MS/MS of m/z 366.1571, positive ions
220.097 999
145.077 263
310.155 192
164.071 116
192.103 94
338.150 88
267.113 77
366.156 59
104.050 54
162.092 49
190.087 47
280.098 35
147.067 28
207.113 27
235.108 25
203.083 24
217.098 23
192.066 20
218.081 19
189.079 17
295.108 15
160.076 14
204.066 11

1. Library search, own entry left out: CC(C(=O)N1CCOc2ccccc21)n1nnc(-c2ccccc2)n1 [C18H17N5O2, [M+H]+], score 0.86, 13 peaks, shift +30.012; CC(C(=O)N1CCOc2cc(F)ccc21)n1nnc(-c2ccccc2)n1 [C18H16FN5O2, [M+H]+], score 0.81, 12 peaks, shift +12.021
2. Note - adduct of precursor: [M+H]+
3. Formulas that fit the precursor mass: C16H20FN5O4 (-0.3 ppm), C19H19N5O3 (+2.8 ppm), C11H23F4N5O2S (-2.8 ppm); 70 CHNOPSFCl formulas within 10 ppm
4. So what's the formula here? C19H19N5O3
5. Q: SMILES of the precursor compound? COc1ccc2c(c1)N(C(=O)C(C)n1nnc(-c3ccccc3)n1)CCO2
6. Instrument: Bruker timsTOF Pro 2
7. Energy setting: 20 eV
8. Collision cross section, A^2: 189.1
